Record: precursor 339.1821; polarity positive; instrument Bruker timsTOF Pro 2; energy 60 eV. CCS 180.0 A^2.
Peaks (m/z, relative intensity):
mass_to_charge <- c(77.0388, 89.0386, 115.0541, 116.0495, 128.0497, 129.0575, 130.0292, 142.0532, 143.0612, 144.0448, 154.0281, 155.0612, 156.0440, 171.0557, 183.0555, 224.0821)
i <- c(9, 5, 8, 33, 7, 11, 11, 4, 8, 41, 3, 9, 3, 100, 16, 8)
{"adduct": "[M+H]+", "neutral_mass": "338.1743", "formula": "C19H22N4O2", "rdbe": "11", "groups": "amide, nitrile, benzene ring, pyrazole", "smiles": "CN(CC1CCOC1)C(=O)c1cnn(CCC#N)c1-c1ccccc1"}
